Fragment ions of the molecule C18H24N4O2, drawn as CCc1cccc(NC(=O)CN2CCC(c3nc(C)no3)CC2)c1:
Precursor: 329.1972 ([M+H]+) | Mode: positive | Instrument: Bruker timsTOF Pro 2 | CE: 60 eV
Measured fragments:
67.055:17 69.045:50 83.024:98 83.061:31 94.066:17 96.081:100 137.072:93 180.114:37
Ion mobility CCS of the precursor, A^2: 255.3
